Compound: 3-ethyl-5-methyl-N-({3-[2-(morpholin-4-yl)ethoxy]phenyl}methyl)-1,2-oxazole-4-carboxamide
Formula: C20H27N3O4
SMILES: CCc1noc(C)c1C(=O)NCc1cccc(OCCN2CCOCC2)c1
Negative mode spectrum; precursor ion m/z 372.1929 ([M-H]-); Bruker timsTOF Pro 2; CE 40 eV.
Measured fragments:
MZ = np.array([66.000,66.035,82.030,92.026,92.052,93.034,110.061,120.044,137.037,152.058,372.196])
rel = np.array([5,4,50,5,15,6,100,8,22,26,7])
CCS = 191.2
